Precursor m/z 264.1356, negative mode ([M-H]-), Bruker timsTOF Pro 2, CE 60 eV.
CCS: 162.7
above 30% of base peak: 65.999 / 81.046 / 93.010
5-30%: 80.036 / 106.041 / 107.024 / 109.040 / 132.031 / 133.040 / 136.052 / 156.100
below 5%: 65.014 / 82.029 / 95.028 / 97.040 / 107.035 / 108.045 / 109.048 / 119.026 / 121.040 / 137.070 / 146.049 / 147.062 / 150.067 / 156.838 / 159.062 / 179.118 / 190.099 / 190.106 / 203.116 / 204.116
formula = C13H19N3O3
smiles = OC(=O)CCC1CCCN(C(=O)c2cn[nH]c2C)C1
